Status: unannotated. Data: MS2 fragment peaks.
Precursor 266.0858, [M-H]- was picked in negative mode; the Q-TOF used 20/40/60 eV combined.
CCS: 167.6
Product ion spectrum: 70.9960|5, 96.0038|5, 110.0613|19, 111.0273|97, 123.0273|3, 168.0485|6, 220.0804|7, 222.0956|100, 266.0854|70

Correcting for [M-H]-, the parent compound comes out at 266.0858 + 1.0073 = 267.0931 Da.
Mass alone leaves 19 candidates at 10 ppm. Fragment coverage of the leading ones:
C13H17NO3S +0.6 ppm, 100%
C10H18FNO4S -3.7 ppm, 56%
C8H18ClN5OS +3.8 ppm, 56%
C11H16F3NOS +9.8 ppm, 56%
Most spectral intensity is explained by C13H17NO3S; it sits at +0.6 ppm with RDBE 6.
Peak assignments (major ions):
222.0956 C12H16NOS-, loss of carbon dioxide (CO2)
220.0804 C12H14NOS-, loss of formic acid (or H2O + CO) (CH2O2)
168.0485 C8H10NOS-, loss of C5H6O2
123.0273 C7H7S-, loss of C6H9NO3
111.0273 C6H7S-, loss of C7H9NO3
110.0613 C6H8NO-, loss of C7H8O2S
96.0038 C5H4S-, loss of C8H12NO3
Fragment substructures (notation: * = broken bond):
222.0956 *C1CCCCN1C(=O)c1cc(C)c(C)s1
220.0804 *C1CCCCN1C(=O)c1cc(C)c(C)s1
168.0485 *CN(*)C(=O)c1cc(C)c(C)s1
111.0273 *c1cc(C)c(C)s1
ID: Cc1cc(C(=O)N2CCCCC2C(=O)O)sc1C  FORMULA: C13H17NO3S
